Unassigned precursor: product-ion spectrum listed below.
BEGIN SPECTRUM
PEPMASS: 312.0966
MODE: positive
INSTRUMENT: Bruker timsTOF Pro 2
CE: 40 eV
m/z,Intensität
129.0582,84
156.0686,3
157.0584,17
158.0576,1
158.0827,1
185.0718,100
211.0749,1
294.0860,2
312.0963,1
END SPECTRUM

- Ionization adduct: [M+H]+
- Which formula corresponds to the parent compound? C14H12F3N3O2
- Propose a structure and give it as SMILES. O=C(CNC(=O)c1ccnc2ccccc12)NCC(F)(F)F
